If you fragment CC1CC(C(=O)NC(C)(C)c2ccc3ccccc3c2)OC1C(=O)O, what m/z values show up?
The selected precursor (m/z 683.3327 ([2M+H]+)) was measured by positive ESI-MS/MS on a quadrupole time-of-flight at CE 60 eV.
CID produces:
83.0493 81 C5H7O+
100.0758 252 C5H10NO+
101.0596 136 C5H9O2+
128.0711 757 C6H10NO2+
129.0554 232 C6H9O3+
141.0707 97
169.1016 999 C13H13+
174.0769 623 C7H12NO4+
